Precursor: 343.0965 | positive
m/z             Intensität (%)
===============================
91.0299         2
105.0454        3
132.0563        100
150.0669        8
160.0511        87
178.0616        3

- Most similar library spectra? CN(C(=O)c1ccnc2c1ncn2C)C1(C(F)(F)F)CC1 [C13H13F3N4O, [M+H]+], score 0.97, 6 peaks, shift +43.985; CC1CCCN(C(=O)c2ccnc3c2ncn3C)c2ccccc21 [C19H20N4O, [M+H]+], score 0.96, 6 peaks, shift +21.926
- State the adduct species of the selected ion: [M+H]+
- Formula: C17H15ClN4O2
- Proposed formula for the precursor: C17H16ClN4O2+
- Structure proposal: CC1CN(C(=O)c2ccnc3c2ncn3C)c2cccc(Cl)c2O1
- Instrument: Bruker timsTOF Pro 2
- CE: 40 eV
- CCS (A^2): 179.1
